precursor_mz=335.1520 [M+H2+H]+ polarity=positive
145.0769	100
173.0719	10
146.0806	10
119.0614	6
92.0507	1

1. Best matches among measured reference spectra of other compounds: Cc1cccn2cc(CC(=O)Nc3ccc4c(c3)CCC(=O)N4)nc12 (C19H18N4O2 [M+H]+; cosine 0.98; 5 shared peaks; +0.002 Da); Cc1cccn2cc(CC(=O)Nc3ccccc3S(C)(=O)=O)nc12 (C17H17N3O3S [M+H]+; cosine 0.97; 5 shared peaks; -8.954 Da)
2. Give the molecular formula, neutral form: C16H20N4O2S
3. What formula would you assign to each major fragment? 173.0719 C10H9N2O+, 145.0769 C9H9N2+, 119.0614 C7H7N2+
4. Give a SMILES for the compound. COCc1ncsc1C(=O)N1CCN(c2cc(C)ccn2)CC1
5. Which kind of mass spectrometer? Bruker timsTOF Pro 2
6. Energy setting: 40 eV
